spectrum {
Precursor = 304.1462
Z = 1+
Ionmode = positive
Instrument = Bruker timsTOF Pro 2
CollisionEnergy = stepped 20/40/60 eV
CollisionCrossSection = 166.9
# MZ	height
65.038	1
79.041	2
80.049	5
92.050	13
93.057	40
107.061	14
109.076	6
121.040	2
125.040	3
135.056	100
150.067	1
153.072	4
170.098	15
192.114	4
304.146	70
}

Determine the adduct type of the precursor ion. [M+H]+. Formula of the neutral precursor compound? C16H18FN3O2. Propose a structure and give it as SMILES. CC(COc1ccccc1F)NC(=O)NCc1cccnc1.
